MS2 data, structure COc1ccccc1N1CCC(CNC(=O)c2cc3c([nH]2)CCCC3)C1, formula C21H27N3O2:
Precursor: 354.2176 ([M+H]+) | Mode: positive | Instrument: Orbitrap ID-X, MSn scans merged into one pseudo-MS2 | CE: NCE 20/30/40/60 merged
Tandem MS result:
over 30%: m/z 120.044 136.076 148.076 172.076 188.107 190.123 207.149 233.129
5 to 30%: m/z 55.054 77.039 91.054 95.049 120.081 121.052 162.091 174.091
